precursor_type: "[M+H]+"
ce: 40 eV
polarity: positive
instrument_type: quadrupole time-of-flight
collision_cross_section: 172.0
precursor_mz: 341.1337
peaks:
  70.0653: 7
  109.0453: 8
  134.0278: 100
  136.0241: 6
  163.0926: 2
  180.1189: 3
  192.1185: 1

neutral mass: 340.1257
precursor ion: C16H22FN2O3S+
fragments: 134.0278 C4H8NO2S+, 109.0453 C7H6F+, 70.0653 C4H8N+
diagnostic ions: 109.0453 = fluorobenzyl; 70.0653 = pyrrolinium (proline/pyrrolidine immonium)
formula: C16H21FN2O3S
rdbe: 7
groups: amide; sulfonamide; benzene ring; pyrrolidine; aryl fluoride
smiles: O=C(CN1CCCS1(=O)=O)N1CCCC1Cc1cccc(F)c1
